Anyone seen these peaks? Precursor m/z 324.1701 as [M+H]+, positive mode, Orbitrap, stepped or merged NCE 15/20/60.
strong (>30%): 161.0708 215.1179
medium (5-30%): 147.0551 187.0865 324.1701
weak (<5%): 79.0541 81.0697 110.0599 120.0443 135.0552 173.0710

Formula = C19H21N3O2
Smiles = Cc1cc(OCC2CCCN(c3nc4ccccc4o3)C2)ccn1
Name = 2-(3-{[(2-methylpyridin-4-yl)oxy]methyl}piperidin-1-yl)-1,3-benzoxazole
